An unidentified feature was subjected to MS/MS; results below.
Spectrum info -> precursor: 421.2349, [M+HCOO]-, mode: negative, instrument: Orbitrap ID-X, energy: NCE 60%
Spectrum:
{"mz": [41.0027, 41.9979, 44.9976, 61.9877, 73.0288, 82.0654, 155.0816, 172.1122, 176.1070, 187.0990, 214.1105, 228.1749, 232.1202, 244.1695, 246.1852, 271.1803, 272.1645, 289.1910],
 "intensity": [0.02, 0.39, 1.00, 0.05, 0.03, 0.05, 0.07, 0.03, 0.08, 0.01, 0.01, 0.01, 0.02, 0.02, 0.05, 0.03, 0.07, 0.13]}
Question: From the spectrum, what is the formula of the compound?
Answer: C21H32N2O4
Question: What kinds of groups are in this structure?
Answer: ester, amide, methoxy, benzene ring
Question: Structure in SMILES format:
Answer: COC(=O)CCNC(=O)C(CC(C)C)NC(=O)c1ccc(C(C)(C)C)cc1
